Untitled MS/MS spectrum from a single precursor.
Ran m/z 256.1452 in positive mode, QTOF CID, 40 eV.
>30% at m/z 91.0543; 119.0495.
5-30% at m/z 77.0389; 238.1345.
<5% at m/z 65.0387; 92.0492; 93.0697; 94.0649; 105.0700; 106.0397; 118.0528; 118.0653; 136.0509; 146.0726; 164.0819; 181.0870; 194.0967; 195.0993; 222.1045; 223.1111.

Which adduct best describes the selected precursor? [M+H]+. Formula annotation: C15H17N3O. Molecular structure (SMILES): Cc1ccc(C(=O)Nc2[nH]nc(C3CC3)c2C)cc1.
